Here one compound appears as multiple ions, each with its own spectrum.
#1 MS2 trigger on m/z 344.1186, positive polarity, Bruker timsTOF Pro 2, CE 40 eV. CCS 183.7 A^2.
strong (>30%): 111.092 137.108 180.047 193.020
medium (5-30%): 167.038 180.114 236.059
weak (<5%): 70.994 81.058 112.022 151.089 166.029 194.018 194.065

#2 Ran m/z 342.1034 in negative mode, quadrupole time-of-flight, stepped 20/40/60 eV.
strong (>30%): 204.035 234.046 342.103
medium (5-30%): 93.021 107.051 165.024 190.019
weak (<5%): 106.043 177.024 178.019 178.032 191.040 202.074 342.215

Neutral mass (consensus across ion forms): 343.1113 from 344.1186 as [M+H]+, 343.1107 from 342.1034 as [M-H]-
FORMULA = C16H17N5O2S
FRAGMENTS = from the [M-H]- precursor, 234.046 C9H8N5OS-; 204.035 C8H6N5S-; 190.019 C7H4N5S-; 165.024 C6H5N4S-; 107.051 C7H7O-
SMILES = Cc1cccc(OCCNC(=O)c2sc(-c3nnc[nH]3)nc2C)c1
